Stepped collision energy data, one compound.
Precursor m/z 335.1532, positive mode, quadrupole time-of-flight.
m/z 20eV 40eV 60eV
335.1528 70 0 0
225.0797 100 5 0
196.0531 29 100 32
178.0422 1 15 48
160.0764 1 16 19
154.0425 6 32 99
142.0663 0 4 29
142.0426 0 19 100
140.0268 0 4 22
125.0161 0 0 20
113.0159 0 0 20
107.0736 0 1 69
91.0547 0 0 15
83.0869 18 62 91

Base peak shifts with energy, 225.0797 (C11H14ClN2O+) first, then 142.0426 (C7H9ClN+) at the top of the ramp.
1. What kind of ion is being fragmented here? [M+H]+
2. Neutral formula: C18H23ClN2O2
3. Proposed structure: Cc1ccc(Cl)c(NC(=O)C2CN(C(=O)C3CCCCC3)C2)c1
